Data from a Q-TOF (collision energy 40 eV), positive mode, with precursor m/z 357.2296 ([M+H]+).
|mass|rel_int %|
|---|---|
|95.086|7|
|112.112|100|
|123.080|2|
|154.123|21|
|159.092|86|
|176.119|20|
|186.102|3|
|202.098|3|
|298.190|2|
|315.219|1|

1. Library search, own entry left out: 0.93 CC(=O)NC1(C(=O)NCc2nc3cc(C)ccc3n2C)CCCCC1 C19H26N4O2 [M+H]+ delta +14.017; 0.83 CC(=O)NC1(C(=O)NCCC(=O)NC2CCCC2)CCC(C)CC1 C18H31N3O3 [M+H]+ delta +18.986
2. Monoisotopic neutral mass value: 356.2212
3. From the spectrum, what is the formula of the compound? C20H28N4O2
4. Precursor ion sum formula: C20H29N4O2+
5. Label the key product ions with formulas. 159.092 C10H11N2+; 154.123 C9H16NO+; 112.112 C7H14N+
6. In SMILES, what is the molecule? c1ccc2[nH]c(CCCNC(=O)C3(NC(C)=O)CCC(C)CC3)nc2c1
